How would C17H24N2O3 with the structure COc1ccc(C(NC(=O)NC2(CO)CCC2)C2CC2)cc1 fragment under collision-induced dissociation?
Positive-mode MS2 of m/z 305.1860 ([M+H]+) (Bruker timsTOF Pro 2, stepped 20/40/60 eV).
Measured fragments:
strong (>30%): 161.097
medium (5-30%): 146.073 131.050 129.071 121.066 91.055
weak (<5%): 178.124 145.065 133.066 128.063 119.050 107.050 105.071 103.055
CCS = 172.2
